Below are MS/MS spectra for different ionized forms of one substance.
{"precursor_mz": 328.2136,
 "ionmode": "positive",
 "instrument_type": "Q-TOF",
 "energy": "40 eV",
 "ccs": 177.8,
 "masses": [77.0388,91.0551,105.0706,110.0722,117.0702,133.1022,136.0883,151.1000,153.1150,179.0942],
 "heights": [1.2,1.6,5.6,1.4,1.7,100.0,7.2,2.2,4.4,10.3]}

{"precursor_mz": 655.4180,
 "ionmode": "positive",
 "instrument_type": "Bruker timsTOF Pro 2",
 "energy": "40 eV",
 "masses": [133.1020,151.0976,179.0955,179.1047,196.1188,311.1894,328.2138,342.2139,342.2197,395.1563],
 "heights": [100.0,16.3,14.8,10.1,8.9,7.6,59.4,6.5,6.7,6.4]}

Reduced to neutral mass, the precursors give 327.2063 from 328.2136 as [M+H]+; 327.2054 from 655.4180 as [2M+H]+.
FORMULA: C18H25N5O
FRAGMENTS: from the [2M+H]+ precursor, 328.2138 C18H26N5O+, 311.1894 C18H23N4O+, 196.1188 C8H14N5O+, 151.0976 C7H11N4+, 133.1020 C10H13+
SMILES: Cc1cc(C)c(CNC(=O)N2CCC(c3nnc[nH]3)CC2)c(C)c1
